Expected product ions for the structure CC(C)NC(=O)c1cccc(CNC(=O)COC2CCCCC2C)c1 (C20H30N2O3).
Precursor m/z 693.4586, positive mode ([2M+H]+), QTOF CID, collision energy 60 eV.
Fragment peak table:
| m/z | Int. |
| :--- | :--- |
| 97.1003 | 9 |
| 119.0490 | 29 |
| 176.1073 | 43 |
| 192.0664 | 100 |
| 193.0644 | 5 |
| 193.1370 | 4 |
| 251.1375 | 41 |
| 251.1442 | 9 |
Collision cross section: 277.4
